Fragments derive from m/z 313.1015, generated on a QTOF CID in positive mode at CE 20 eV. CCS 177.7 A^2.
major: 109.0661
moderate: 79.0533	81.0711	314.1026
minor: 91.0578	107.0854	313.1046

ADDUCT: [M+H-H2O]+
NEUTRAL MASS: 330.1038
PRECURSOR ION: C17H17N2O2S+
FRAGMENTS: 109.0661 C7H9O+, 81.0711 C6H9+, 79.0533 C6H7+
FORMULA: C17H18N2O3S
RDBE: 10
SMILES: O=C(NC1CCCCC1C(=O)O)c1cc(-c2ccccc2)ns1
